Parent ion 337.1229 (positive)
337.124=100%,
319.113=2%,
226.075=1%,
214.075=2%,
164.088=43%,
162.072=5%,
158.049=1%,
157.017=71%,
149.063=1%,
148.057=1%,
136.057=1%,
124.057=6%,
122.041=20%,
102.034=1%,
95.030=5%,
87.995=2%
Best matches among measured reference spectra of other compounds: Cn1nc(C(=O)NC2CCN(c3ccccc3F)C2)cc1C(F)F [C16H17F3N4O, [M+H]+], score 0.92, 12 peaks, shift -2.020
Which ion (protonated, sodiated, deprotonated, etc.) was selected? [M+H]+
MolecularFormula: C16H18ClFN4O
Elucidated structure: O=C(NC1CCN(c2ccccc2F)C1)c1nn(C)c(C)c1Cl
Which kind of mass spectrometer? Bruker timsTOF Pro 2
Collision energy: stepped 20/40/60 eV
Collision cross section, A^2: 177.6
